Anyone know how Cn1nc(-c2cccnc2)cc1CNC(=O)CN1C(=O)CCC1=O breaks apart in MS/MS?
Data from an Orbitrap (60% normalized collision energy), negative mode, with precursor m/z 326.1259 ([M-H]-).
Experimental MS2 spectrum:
- small (below 5%): 103.030
- medium (5-30%): 158.072 [C9H8N3-], 112.040 [C5H6NO2-], 84.009 [C3H2NO2-], 54.034 [C3H4N-], 41.998 [CNO-]
- large (above 30% of base peak): 98.024 [C4H4NO2-]
